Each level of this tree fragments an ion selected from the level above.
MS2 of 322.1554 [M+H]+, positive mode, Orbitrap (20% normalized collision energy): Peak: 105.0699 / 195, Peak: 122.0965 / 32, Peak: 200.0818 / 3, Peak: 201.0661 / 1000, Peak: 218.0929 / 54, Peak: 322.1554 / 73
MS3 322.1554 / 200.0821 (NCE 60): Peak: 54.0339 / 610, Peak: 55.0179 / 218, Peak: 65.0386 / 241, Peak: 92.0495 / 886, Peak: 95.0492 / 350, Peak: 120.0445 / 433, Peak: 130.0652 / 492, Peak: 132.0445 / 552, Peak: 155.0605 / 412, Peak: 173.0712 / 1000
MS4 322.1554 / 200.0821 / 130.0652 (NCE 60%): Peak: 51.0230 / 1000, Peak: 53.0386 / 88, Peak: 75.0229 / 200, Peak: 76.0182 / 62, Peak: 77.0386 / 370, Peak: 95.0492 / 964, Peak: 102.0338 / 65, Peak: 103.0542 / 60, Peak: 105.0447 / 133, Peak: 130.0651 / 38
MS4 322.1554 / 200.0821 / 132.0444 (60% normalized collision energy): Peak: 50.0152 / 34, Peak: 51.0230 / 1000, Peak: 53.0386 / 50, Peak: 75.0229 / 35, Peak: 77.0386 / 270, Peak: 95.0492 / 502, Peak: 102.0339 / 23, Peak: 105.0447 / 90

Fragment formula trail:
C19H20N3O2+, minus C8H10O gives C11H10N3O+, minus C2H2N2O gives C9H8N+
C19H20N3O2+, minus C8H10O gives C11H10N3O+, minus C3H4N2 gives C8H6NO+
FORMULA: C19H19N3O2
CLASS: Benzodiazines
SMILES: CC(NC(=O)CCc1nc2ccccc2c(=O)[nH]1)c1ccccc1
